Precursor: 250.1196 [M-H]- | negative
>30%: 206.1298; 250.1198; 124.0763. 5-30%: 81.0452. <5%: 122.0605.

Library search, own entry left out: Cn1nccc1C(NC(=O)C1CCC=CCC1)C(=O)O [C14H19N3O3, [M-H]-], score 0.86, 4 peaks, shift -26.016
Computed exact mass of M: 251.1270
Formula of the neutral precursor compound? C12H17N3O3
Annotate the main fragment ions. 206.1298 C11H16N3O-; 124.0763 C7H10NO-; 81.0452 C4H5N2-
Suggested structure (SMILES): CC1CCCN(C(=O)c2cncn2C)C1C(=O)O
MS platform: Bruker timsTOF Pro 2
CE: 20 eV
CCS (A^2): 167.0
